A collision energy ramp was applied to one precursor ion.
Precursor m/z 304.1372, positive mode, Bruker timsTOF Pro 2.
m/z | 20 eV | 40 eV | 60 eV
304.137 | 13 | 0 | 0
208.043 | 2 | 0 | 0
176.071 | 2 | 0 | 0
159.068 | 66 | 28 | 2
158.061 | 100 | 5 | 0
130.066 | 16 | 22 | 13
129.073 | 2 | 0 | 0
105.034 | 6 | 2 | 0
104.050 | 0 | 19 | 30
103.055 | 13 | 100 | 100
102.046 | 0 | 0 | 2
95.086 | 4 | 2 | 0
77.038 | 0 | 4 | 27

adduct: [M+H]+
fragments: 159.068 C10H9NO+, 158.061 C10H8NO+, 130.066 C9H8N+, 77.038 C6H5+
formula: C17H21NO2S
smiles: C(c1coc(-c2ccccc2)n1)S(=O)CC1CCCCC1
